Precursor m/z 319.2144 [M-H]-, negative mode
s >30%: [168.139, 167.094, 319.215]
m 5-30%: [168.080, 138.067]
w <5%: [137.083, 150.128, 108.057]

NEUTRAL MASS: 320.2212
CANDIDATE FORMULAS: C17H28N4O2 (+1.4 ppm), C14H29FN4O3 (-2.2 ppm), C10H25FN10O (+6.2 ppm), C14H32N4O2S (-9.1 ppm), C17H33FO2S (+9.8 ppm); 14 CHNOPSFCl formulas within 10 ppm
FORMULA: C17H28N4O2
SMILES: CC1CC(C(=O)NCc2nnc(C3CCCO3)[nH]2)CC(C)(C)C1
INSTRUMENT: Bruker timsTOF Pro 2
COLLISION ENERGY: 40 eV
CCS: 193.6
